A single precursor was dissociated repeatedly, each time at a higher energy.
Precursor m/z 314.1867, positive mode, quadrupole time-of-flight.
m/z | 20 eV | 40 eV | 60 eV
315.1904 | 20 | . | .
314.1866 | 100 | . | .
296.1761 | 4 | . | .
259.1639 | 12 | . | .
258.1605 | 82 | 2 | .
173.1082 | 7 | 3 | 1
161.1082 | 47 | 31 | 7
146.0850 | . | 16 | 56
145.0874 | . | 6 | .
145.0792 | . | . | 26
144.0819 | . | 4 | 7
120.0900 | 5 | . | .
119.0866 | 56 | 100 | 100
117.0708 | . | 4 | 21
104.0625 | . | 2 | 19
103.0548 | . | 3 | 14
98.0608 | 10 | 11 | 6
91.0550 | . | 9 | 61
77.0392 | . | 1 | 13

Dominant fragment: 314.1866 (C18H24N3O2+) at low energy, 119.0866 (C9H11+) at high energy.
Adduct: [M+H-H2O]+
Fragments: 258.1605 C15H20N3O+, 161.1082 C10H13N2+, 146.0850 C9H10N2+, 119.0866 C9H11+, 117.0708 C9H9+, 104.0625 C8H8+, 103.0548 C8H7+, 98.0608 C5H8NO+
Formula: C18H25N3O3
Smiles: CCN(CC(=O)O)C1CC(NC(=O)C2Cc3ccccc3CN2)C1
